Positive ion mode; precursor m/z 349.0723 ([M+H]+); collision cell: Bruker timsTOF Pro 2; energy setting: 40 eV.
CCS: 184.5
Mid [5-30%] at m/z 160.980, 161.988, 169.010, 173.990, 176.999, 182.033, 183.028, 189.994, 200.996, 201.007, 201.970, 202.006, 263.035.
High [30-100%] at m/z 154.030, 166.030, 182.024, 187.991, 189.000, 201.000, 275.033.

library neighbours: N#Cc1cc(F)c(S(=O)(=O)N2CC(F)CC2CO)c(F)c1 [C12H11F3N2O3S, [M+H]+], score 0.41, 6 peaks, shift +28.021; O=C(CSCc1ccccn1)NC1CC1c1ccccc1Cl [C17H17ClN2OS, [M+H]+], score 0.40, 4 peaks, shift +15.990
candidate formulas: C14H18Cl2N2O4 (+1.9 ppm), C10H10F6N4O3 (-2.0 ppm), C10H14Cl2N8O2 (+9.6 ppm); 122 CHNOPSFCl formulas within 10 ppm
formula: C14H18Cl2N2O4
precursor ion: C14H19Cl2N2O4+
name: N-[2,6-dichloro-4-(2-ethoxyacetamido)phenyl]-2-ethoxyacetamide
smiles: CCOCC(=O)Nc1cc(Cl)c(NC(=O)COCC)c(Cl)c1
